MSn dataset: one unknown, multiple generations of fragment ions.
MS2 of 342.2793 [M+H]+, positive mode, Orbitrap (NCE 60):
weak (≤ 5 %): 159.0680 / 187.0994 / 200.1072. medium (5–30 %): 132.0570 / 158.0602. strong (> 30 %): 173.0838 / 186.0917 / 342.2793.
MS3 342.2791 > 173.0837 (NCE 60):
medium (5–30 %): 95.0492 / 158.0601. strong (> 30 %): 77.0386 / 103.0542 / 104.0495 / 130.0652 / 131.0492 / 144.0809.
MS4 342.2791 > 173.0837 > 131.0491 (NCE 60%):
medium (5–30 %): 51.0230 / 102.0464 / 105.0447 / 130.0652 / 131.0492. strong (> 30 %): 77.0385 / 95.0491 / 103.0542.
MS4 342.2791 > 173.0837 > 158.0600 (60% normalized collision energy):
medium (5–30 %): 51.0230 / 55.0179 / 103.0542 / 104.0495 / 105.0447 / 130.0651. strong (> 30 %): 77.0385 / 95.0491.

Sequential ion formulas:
C23H36NO+ -(C12H25)-> C11H11NO+ -(C2H4N)-> C9H7O+
C23H36NO+ -(C12H25)-> C11H11NO+ -(CH3)-> C10H8NO+
{"formula": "C23H35NO", "class": "Quinolines and derivatives / Quinolones and derivatives", "smiles": "CCCCCCCCCCCCCc1cc(=O)c2ccccc2n1C", "name": "Dihydroevocarpine", "main_family": "Rutaceae"}
